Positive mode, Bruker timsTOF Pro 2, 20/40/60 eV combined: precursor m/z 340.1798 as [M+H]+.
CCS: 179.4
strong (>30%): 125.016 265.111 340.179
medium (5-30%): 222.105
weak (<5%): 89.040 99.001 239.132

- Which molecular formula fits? C17H26ClN3O2
- Structure, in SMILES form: CC(CO)NC(=O)NCC1CCN(Cc2ccccc2Cl)CC1
